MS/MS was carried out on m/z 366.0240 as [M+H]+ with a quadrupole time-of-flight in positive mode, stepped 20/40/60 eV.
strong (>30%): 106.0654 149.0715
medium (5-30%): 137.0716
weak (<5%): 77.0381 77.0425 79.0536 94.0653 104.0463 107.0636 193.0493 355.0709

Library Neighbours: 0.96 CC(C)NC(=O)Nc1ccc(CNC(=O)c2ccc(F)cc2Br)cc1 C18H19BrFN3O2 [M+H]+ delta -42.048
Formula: C15H13BrFN3O2
Smiles: c1cc(NC(N)=O)ccc1CNC(=O)c1cc(F)ccc1Br
Name: 2-bromo-N-{[4-(carbamoylamino)phenyl]methyl}-5-fluorobenzamide
